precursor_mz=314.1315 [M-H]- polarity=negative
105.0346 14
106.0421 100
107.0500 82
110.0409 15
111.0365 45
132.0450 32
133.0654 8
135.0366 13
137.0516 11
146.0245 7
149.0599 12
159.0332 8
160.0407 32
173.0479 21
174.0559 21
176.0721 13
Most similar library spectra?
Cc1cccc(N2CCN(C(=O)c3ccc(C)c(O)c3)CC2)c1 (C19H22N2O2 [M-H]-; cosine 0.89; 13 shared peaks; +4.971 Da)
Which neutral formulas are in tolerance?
C17H18FN3O2 (+1.5 ppm), C9H22FN5O4S (+3.6 ppm), C17H21N3OS (-5.6 ppm), C10H15F2N9O (+6.4 ppm), C15H17F4N3 (+9.3 ppm); 33 CHNOPSFCl formulas within 10 ppm
Molecular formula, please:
C17H18FN3O2
Output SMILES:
C(=O)(c1ccc(C)c(O)c1)N1CCN(c2ccc(F)cn2)CC1
Which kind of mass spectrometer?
Bruker timsTOF Pro 2
Energy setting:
60 eV
CCS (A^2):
183.2
